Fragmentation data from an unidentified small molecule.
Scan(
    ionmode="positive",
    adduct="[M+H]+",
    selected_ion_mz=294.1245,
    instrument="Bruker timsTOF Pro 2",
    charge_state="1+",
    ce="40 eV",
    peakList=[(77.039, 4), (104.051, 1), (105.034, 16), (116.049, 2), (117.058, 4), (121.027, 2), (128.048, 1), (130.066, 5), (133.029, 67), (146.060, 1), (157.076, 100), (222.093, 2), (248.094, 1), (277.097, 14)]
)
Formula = C17H15N3O2
Smiles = NC(=O)c1ccccc1OCc1ccn(-c2ccccc2)n1
